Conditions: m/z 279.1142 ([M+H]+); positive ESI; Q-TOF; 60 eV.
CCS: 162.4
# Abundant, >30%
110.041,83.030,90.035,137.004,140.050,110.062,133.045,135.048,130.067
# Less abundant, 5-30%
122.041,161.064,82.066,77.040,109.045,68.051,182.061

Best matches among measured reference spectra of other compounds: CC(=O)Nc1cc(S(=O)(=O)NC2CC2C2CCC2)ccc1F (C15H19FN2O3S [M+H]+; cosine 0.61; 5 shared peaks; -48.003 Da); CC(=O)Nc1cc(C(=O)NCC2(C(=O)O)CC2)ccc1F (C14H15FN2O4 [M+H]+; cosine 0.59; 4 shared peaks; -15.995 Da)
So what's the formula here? C14H15FN2O3
Which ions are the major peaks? 140.050 C7H7FNO+; 137.004 C7H2FO2+; 135.048 C8H6FN+; 122.041 C7H5FN+; 110.041 C6H5FN+
Signature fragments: 109.045 = fluorobenzyl
Tentative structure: COC(=O)c1ccc(F)c(NCc2c(C)noc2C)c1
